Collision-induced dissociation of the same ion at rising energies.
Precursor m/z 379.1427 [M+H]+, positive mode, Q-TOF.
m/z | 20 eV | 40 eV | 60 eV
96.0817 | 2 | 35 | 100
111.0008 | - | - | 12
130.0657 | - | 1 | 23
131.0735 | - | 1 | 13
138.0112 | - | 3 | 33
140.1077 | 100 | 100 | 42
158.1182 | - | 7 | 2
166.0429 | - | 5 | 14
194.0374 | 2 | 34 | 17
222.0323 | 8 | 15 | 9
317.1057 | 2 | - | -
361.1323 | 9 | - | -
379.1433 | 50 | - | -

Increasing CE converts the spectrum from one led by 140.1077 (C8H14NO+) to one led by 96.0817 (C6H10N+).
{"fragments": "222.0323 C11H9ClNO2+; 194.0374 C10H9ClNO+; 166.0429 C9H9ClN+; 140.1077 C8H14NO+; 138.0112 C7H5ClN+; 131.0735 C9H9N+; 130.0657 C9H8N+; 111.0008 C6H4Cl+", "formula": "C19H23ClN2O4", "smiles": "O=C1C(C(=O)N2CCCC(CCC(=O)O)C2)CCN1c1ccc(Cl)cc1"}
